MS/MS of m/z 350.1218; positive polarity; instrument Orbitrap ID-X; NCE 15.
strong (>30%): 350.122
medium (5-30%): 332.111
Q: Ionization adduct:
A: [M+H]+
Q: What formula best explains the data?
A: C18H20FNO3S
Q: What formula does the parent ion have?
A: C18H21FNO3S+
Q: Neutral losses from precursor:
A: H2O (water) to 332.111
Q: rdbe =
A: 9
Q: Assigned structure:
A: CS(=O)(=O)c1ccc(C(O)CN2CCc3ccc(F)cc3C2)cc1
